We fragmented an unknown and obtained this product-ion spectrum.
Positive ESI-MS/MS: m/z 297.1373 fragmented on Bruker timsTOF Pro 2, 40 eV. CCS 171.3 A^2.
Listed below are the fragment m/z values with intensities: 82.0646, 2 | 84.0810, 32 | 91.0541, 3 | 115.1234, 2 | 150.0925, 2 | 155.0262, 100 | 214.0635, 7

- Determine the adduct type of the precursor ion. [M+H]+
- Neutral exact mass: 296.1292
- Formula, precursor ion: C15H22ClN2O2+
- What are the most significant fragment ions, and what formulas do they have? 214.0635 C10H13ClNO2+; 155.0262 C8H8ClO+; 84.0810 C5H10N+
- Formula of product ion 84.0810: C5H10N+
- Product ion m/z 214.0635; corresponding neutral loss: C5H9N
- What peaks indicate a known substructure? 91.0541 = benzyl/tropylium; 84.0810 = tetrahydropyridinium (piperidine type)
- Which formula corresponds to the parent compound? C15H21ClN2O2
- RDBE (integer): 6
- Functional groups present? amide; methoxy; secondary amine; benzene ring; piperidine; aryl chloride
- Write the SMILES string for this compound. COc1ccc(CC(=O)N(C)C2CCNCC2)c(Cl)c1
- Can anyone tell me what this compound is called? 2-(2-chloro-4-methoxyphenyl)-N-methyl-N-(piperidin-4-yl)acetamide
